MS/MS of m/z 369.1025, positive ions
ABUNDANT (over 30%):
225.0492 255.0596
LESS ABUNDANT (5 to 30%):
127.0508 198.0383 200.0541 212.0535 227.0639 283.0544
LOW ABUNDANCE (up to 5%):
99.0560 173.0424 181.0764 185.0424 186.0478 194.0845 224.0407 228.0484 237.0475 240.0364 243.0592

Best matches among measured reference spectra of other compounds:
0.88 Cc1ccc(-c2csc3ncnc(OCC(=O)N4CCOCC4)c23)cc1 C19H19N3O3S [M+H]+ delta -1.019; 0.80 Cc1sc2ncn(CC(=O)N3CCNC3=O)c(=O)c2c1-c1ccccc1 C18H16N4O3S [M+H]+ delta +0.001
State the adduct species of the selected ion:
[M+H]+
What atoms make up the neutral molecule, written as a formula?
C18H16N4O3S
Groups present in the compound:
amide; imide; urea; benzene ring; thiophene; pyrimidine
Which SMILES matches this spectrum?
Cc1ccc(-c2csc3ncnc(OCC(=O)N4CCNC4=O)c23)cc1
Instrument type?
Bruker timsTOF Pro 2
Energy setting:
40 eV
Collision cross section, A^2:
186.9
